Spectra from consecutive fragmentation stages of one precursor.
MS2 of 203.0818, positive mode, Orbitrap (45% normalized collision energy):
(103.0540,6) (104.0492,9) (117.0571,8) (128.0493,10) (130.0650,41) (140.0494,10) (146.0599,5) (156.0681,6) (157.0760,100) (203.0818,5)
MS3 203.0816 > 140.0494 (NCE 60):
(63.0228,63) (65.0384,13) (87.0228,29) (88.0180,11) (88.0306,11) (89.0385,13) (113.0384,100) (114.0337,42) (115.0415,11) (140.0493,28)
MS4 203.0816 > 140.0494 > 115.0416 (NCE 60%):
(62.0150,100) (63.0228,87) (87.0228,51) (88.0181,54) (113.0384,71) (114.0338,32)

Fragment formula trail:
C11H11N2O2+ -(CH5NO2)-> C10H6N+ -(C2H)-> C8H5N+
Question: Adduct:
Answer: [M+H]+
Question: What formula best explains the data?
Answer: C11H10N2O2
Question: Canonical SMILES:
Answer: O=C(O)Cc1cnn(-c2ccccc2)c1
Question: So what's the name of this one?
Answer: (1-phenyl-1H-pyrazol-4-yl)acetic acid
